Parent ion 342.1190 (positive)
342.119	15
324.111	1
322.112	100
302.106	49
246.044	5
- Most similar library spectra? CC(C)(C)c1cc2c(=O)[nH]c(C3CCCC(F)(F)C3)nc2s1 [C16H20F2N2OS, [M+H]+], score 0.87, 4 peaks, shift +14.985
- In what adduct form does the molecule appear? [M+H]+
- Molecule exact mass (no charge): 341.1106
- Determine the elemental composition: C16H18ClF2N3O
- What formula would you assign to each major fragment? 322.112 C16H18ClFN3O+, 302.106 C16H17ClN3O+, 246.044 C12H9ClN3O+
- Compute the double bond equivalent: 8
- Best-matching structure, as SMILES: c1cc(NC(=O)c2nn(CC(C)C)cc2C(F)F)c(C)cc1Cl
- Compound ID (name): N-(4-chloro-2-methylphenyl)-4-(difluoromethyl)-1-(2-methylpropyl)-1H-pyrazole-3-carboxamide
- Instrument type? Bruker timsTOF Pro 2
- Which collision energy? 20 eV
- CCS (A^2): 177.9
